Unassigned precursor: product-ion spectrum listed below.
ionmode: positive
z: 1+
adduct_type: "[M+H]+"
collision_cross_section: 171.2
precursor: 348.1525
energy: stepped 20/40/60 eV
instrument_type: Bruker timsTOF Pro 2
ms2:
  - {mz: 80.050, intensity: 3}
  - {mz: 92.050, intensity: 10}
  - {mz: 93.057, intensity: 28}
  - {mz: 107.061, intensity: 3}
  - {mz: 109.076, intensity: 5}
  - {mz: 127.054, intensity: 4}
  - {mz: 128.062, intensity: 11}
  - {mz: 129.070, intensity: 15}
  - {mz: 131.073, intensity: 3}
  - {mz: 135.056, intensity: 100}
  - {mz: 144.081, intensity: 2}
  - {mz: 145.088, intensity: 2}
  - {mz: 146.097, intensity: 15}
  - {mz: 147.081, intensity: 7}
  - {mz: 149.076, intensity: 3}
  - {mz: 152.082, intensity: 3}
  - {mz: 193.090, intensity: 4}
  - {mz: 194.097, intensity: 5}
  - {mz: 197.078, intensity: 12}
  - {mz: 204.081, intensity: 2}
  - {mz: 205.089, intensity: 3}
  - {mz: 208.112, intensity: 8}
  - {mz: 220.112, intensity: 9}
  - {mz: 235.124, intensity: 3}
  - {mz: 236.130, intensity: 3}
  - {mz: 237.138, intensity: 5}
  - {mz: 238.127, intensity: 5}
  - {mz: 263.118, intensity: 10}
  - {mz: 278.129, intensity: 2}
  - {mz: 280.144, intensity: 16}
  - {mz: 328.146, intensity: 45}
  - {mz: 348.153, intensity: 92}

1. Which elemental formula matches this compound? C18H19F2N3O2
2. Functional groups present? urea; benzene ring; pyridine
3. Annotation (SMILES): O=C(NCc1cccnc1)NC1CCCc2cc(OC(F)F)ccc21
4. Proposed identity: 3-[6-(difluoromethoxy)-1,2,3,4-tetrahydronaphthalen-1-yl]-1-[(pyridin-3-yl)methyl]urea
